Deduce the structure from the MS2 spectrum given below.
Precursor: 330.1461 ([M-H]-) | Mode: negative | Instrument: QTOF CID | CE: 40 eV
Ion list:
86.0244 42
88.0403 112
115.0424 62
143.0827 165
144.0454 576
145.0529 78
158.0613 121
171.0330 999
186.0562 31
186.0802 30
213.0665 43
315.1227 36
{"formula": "C17H21N3O4", "rdbe": "9", "smiles": "C1C(C(=O)NC)OCCN1C(=O)Cc1c[nH]c2cccc(OC)c12"}
